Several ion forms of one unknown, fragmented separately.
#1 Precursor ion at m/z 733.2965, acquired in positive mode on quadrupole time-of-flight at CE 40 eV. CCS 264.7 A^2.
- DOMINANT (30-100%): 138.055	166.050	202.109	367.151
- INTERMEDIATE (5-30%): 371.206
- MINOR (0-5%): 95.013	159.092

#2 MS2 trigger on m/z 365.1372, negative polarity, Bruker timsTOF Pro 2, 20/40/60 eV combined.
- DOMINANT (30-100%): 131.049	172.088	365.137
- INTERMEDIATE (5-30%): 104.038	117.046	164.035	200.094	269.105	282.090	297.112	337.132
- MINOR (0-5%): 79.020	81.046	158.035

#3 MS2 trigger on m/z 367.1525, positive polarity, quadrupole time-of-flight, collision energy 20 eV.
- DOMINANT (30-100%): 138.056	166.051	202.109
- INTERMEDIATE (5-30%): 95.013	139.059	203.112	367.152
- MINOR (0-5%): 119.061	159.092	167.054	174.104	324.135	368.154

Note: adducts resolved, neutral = 366.1446 from 733.2965 as [2M+H]+, 366.1445 from 365.1372 as [M-H]-, 366.1452 from 367.1525 as [M+H]+.
formula: C18H18N6O3
fragments: from the [2M+H]+ precursor, 367.151 C18H19N6O3+; 202.109 C10H12N5+; 166.050 C8H8NO3+; 138.055 C7H8NO2+
smiles: CC(NC(=O)c1ccco1)C(=O)Nc1cccc(-c2nnnn2C2CC2)c1
